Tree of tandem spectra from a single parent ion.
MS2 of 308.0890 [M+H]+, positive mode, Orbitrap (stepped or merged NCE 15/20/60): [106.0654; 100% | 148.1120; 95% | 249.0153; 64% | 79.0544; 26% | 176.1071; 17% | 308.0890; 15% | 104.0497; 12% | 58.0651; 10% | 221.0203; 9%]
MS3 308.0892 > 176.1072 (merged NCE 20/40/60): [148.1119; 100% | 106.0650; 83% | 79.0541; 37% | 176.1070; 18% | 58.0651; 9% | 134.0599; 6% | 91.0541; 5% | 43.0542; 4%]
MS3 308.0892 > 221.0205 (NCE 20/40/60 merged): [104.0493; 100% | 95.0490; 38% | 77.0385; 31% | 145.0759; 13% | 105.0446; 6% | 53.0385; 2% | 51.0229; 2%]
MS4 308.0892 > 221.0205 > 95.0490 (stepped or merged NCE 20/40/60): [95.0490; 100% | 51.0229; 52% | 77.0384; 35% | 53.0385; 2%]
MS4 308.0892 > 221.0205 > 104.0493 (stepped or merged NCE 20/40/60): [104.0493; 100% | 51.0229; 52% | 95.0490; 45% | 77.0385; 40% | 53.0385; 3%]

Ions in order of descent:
C14H18N3OS2+ -(C3H4N2S2)-> C11H14NO+
C14H18N3OS2+ -(C4H9NO)-> C10H9N2S2+ -(C3H3NS2)-> C7H6N+
{"formula": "C14H17N3OS2", "smiles": "Cc1nnc(SC(C(=O)NC(C)C)c2ccccc2)s1"}
